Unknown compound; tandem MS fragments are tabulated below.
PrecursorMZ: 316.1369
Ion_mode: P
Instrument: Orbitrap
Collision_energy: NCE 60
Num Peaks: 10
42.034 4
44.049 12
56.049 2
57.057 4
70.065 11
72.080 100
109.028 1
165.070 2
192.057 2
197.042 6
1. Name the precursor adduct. [M+H]+
2. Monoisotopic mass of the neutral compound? 315.1293
3. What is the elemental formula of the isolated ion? C18H22NO2S+
4. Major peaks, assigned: 197.042 C13H9S+, 72.080 C4H10N+, 70.065 C4H8N+, 57.057 C3H7N+, 44.049 C2H6N+, 42.034 C2H4N+
5. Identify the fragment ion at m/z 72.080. C4H10N+
6. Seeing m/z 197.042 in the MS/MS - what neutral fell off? C5H13NO2
7. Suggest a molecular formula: C18H21NO2S
8. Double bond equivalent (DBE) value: 9
9. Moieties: alcohol; tertiary amine; benzene ring
10. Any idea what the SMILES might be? CN(C)CCOc1cccc2c1Sc1ccccc1CC2O
